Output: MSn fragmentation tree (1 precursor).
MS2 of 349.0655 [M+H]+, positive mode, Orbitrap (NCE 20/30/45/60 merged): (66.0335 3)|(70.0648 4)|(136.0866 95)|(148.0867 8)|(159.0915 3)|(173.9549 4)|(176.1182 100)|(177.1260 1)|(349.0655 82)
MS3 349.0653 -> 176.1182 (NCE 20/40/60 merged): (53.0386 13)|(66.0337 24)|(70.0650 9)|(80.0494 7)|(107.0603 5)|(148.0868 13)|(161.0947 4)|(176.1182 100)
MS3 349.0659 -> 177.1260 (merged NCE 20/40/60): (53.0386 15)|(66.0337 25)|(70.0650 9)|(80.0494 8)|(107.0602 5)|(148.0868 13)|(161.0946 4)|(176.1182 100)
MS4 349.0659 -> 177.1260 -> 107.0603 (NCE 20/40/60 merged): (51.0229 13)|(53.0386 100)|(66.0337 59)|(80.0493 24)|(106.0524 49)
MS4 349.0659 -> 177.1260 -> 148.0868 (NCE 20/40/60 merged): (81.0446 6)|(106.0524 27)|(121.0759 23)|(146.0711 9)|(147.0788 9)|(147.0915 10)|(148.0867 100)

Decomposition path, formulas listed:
C15H18BrN4O+ -(C5H4BrNO)-> C10H14N3+
C15H18BrN4O+ -(C5H3BrNO)-> C10H15N3+ -(C4H8N)-> C6H7N2+
C15H18BrN4O+ -(C5H3BrNO)-> C10H15N3+ -(C2H5)-> C8H10N3+
{"formula": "C15H17BrN4O", "smiles": "Cc1ncnc(N2CCC(Oc3ccncc3Br)C2)c1C"}
